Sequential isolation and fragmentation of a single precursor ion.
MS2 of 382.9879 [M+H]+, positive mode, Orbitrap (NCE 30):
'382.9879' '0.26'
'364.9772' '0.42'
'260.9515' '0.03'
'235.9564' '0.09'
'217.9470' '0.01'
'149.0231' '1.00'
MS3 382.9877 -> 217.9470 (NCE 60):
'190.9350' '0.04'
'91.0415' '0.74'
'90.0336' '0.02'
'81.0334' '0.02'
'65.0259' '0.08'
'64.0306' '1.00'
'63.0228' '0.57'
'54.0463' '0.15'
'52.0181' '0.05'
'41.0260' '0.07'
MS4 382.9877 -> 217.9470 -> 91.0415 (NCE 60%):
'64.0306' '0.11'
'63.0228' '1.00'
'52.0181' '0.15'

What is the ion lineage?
C14H12IN2O3+ -(C8H7NO3)-> C6H5IN+ -(I)-> C6H5N+
- Candidate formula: C14H11IN2O3
- Can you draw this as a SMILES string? Cc1nc(NC(=O)c2ccc3c(c2)OCO3)ccc1I
